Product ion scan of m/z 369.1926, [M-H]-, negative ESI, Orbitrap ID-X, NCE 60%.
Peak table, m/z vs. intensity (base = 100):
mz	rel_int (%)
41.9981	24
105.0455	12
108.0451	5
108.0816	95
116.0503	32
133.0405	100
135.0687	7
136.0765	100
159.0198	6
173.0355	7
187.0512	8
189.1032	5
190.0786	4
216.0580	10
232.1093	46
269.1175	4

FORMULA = C20H26N4O3
SMILES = CC(C)c1cc(C(=O)Nc2ccc(NC(=O)CCN(C)C)cc2)cc(=O)[nH]1
